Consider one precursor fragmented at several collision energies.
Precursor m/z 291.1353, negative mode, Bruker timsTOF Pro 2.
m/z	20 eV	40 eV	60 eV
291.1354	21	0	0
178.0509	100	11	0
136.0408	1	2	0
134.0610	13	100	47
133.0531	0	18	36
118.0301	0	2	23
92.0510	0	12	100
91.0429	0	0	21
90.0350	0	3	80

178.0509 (C9H8NO3-) is most intense at low collision energy but is overtaken by 92.0510 (C6H6N-) at high collision energy.
Q: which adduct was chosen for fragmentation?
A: [M-H]-
Q: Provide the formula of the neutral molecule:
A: C15H20N2O4
Q: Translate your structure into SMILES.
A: CC(=O)Nc1cccc(C(=O)OCC(=O)NC(C)(C)C)c1
